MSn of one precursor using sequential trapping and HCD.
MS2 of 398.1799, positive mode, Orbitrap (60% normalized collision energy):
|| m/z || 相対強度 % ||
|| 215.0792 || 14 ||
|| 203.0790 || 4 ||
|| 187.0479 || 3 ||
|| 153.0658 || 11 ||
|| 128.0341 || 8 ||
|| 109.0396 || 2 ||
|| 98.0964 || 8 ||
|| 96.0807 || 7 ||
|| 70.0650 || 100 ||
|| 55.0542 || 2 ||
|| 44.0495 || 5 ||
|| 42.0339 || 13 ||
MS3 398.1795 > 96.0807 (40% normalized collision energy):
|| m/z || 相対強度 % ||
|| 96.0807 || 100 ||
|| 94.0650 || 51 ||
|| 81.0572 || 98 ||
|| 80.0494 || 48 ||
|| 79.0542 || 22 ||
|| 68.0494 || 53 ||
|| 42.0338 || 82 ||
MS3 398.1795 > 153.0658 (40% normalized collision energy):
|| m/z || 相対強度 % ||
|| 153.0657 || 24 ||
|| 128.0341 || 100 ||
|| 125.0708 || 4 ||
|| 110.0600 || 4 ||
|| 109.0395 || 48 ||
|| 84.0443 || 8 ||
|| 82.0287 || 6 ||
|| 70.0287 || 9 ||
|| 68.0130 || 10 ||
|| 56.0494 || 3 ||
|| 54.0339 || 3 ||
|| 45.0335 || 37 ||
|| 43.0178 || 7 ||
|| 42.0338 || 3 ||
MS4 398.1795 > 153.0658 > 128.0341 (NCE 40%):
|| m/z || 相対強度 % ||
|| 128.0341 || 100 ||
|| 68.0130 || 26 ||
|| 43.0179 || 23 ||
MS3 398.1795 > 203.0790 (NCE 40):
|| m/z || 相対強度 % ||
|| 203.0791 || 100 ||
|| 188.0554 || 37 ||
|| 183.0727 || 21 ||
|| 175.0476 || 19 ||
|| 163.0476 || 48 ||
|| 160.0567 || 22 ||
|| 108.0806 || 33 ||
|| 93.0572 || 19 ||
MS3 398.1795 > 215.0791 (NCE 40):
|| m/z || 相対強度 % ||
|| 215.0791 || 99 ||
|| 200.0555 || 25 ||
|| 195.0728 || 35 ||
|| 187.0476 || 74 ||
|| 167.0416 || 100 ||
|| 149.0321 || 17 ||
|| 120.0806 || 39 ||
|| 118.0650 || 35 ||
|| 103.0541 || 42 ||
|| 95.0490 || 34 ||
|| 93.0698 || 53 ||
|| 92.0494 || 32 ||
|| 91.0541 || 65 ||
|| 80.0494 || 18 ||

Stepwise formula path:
C18H23F3N5O2+ -(C12H13F3N4O2)-> C6H10N+
C18H23F3N5O2+ -(C11H14F3N3)-> C7H9N2O2+
C18H23F3N5O2+ -(C9H13N3O2)-> C9H10F3N2+
C18H23F3N5O2+ -(C8H13N3O2)-> C10H10F3N2+
Which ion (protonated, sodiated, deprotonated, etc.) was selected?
[M+H]+
State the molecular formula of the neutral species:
C18H22F3N5O2
SMILES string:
Cc1cnc(C(=O)N2CCn3c(C(F)(F)F)nc(C4CCN(C)CC4)c3C2)o1
